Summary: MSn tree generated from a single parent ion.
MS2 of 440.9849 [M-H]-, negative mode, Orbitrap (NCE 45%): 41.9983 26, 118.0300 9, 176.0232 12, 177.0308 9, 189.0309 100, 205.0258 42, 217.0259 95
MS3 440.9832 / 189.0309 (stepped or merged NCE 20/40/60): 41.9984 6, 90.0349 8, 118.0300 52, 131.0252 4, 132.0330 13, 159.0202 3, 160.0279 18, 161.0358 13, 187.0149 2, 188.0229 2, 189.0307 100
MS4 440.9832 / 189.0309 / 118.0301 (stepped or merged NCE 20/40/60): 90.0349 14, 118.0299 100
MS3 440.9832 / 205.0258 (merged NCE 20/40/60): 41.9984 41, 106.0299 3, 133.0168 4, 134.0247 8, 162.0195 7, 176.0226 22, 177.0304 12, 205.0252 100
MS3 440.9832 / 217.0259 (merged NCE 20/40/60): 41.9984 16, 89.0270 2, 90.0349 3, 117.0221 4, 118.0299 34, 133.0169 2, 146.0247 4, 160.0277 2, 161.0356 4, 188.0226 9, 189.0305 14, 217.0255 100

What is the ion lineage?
C18H10BrN4O5-, minus C9H5BrN2O2 gives C9H5N2O3-
C18H10BrN4O5-, minus C9H5BrN2O gives C9H5N2O4-
C18H10BrN4O5-, minus C8H5BrN2O gives C10H5N2O4-
FORMULA	C18H11BrN4O5
SMILES	O=c1[nH]c2cc3c(cc2c(=O)n1Cc1nc(-c2ccc(Br)cc2)no1)OCO3
